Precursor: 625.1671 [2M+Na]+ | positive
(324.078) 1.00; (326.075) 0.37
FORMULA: C14H17ClFNO3
INSTRUMENT: Bruker timsTOF Pro 2
COLLISION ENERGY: 40 eV
CCS: 228.5
